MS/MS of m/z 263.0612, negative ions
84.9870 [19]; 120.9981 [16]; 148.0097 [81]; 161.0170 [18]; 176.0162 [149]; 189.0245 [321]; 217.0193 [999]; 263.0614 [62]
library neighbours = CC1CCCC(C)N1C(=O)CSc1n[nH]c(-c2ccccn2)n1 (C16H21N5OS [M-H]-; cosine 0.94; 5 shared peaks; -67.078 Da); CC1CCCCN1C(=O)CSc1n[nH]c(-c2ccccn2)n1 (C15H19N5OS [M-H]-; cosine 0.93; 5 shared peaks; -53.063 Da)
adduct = [M-H]-
neutral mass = 264.0681
candidate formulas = C11H9F5N2 (-0.4 ppm), C19H8N2 (-1.0 ppm), C11H12N4O2S (+1.4 ppm), C8H11ClF2N6 (-6.4 ppm); 30 CHNOPSFCl formulas within 10 ppm
formula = C11H12N4O2S
precursor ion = C11H11N4O2S-
name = ethyl 2-{[5-(pyridin-3-yl)-1H-1,2,4-triazol-3-yl]sulfanyl}acetate
smiles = C(C)OC(=O)CSc1n[nH]c(-c2cccnc2)n1
instrument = Bruker timsTOF Pro 2
collision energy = stepped 20/40/60 eV
ccs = 159.2
